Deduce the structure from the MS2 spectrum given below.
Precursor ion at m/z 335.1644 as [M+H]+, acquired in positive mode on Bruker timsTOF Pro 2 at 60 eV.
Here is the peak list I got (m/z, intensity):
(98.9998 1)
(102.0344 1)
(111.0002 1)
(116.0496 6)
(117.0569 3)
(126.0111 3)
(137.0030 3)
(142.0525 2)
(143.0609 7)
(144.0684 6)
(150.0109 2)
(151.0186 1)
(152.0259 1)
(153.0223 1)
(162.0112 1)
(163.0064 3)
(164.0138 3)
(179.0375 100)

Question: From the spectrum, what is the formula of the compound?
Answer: C17H23ClN4O
Question: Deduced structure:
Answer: Cn1c(CNC(=O)N2CC(C)(C)C2(C)C)nc2cccc(Cl)c21
Question: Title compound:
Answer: N-[(7-chloro-1-methyl-1H-1,3-benzodiazol-2-yl)methyl]-2,2,3,3-tetramethylazetidine-1-carboxamide
